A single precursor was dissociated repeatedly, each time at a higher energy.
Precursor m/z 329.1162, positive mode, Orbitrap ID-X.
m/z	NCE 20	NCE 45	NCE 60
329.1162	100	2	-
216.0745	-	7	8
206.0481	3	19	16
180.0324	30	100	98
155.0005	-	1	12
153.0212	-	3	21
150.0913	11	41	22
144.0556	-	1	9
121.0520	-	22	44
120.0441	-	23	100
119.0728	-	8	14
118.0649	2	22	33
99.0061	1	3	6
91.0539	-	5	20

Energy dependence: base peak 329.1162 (C17H18ClN4O+) at low CE -> 120.0441 (C7H6NO+) at high CE.
1. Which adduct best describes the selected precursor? [M+H]+
2. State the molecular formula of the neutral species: C17H17ClN4O
3. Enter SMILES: COc1ccccc1N1CCN(c2ncc(C#N)cc2Cl)CC1
